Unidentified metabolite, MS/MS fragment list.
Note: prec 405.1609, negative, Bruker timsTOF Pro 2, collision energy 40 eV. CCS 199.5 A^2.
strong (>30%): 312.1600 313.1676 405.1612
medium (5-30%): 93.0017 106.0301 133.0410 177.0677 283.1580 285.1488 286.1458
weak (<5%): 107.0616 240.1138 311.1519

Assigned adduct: [M-H]-. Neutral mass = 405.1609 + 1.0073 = 406.1682 Da.
Accurate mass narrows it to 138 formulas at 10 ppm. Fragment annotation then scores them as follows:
C19H23F5N2O2 +0.5 ppm, 100%
C17H20F2N8O2 +1.1 ppm, 100%
C19H26N4O4S +1.7 ppm, 100%
Spectrum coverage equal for C19H26N4O4S and C19H23F5N2O2. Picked C19H26N4O4S, +1.7 ppm, RDBE 9.
Diagnostic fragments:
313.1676 C17H21N4O2-, loss of C2H4O2S
311.1519 C17H19N4O2-, loss of C2H6O2S
283.1580 C16H19N4O-, loss of C3H6O3S
177.0677 C9H9N2O2-, loss of C10H16N2O2S
133.0410 C7H5N2O-, loss of C12H20N2O3S
106.0301 C6H4NO-, loss of C13H21N3O3S
93.0017 C2H5O2S-, loss of C17H20N4O2
Likely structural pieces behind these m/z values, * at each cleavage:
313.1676 *Nc1ccc(NC(=O)C2CCOC2c2ccnn2C(C)C)cc1
311.1519 *Nc1ccc(NC(=O)C2CCOC2c2ccnn2C(C)C)cc1
133.0410 *Nc1ccc(NC(*)=O)cc1
93.0017 *S(=O)(=O)CC
Solution: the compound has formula C19H26N4O4S and SMILES CCS(=O)(=O)Nc1ccc(NC(=O)C2CCOC2c2ccnn2C(C)C)cc1.
